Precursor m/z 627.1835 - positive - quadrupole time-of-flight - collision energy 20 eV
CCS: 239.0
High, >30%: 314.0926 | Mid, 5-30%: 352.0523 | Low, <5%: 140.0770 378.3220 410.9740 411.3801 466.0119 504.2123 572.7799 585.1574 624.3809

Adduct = [2M+H]+
Formula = C16H15N3O2S
